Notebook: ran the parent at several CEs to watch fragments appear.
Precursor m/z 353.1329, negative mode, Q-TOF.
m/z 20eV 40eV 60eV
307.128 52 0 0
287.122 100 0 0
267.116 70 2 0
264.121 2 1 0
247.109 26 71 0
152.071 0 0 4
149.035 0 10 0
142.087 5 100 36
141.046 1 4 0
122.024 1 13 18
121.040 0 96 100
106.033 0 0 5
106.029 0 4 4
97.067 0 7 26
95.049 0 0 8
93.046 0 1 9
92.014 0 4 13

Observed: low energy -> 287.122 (C13H17F2N2O3-) base peak; high energy -> 121.040 (C6H5N2O-) base peak.
{"adduct": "[M+HCOO]-", "fragments": "307.128 C13H18F3N2O3-; 287.122 C13H17F2N2O3-; 247.109 C13H15N2O3-; 149.035 C7H5N2O2-; 142.087 C7H12NO2-; 122.024 C6H4NO2-; 121.040 C6H5N2O-; 97.067 C6H9O-", "formula": "C13H19F3N2O3", "smiles": "C1(O)(C(=O)N2CC(C(N)=O)C(C(F)(F)F)C2)CCCCC1", "name": "(3S,4S)-1-(1-hydroxycyclohexanecarbonyl)-4-(trifluoromethyl)pyrrolidine-3-carboxamide"}
